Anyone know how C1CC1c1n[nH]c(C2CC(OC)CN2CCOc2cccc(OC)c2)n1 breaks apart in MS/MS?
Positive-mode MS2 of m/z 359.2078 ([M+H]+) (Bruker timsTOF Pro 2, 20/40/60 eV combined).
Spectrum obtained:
  [94.066, 260] (C6H8N+)
  [96.082, 29] (C6H10N+)
  [110.072, 51] (C5H8N3+)
  [151.076, 39] (C9H11O2+)
  [218.119, 276] (C13H16NO2+)
  [235.156, 103] (C12H19N4O+)
  [250.145, 547] (C14H20NO3+)
  [359.209, 1000] (C19H27N4O3+)
